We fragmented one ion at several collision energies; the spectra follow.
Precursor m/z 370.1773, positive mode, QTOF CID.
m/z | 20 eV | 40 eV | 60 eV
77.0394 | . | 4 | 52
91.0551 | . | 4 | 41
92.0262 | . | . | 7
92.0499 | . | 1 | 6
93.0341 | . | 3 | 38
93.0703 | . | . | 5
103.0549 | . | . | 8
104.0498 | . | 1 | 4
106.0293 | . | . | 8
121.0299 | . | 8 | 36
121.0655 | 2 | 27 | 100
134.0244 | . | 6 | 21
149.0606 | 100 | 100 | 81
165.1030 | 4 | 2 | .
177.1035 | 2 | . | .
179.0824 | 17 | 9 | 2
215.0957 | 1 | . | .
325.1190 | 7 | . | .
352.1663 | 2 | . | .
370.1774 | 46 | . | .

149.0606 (C9H9O2+) dominates at low energy and 121.0655 (C8H9O+) at high energy.
Adduct: [M+H]+
Fragments: 179.0824 C9H11N2O2+; 149.0606 C9H9O2+; 134.0244 C7H4NO2+; 121.0655 C8H9O+; 121.0299 C7H5O2+; 93.0341 C6H5O+; 91.0551 C7H7+; 77.0394 C6H5+
Formula: C20H23N3O4
Smiles: CCOc1cccc(C(=O)N2CC3CC2C3c2ocnc2C(=O)N(C)C)c1
